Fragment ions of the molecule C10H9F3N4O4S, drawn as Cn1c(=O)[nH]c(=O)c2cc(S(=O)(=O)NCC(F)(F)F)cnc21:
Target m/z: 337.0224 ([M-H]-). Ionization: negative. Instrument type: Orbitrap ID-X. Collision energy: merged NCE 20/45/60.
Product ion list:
HIGH (above 30% of base peak): [68.995	294.016	337.022]
MID (5-30%): [41.998	64.970	121.040	133.040	194.056	197.002]
LOW (below 5%): [151.051	175.038	176.046	240.008]
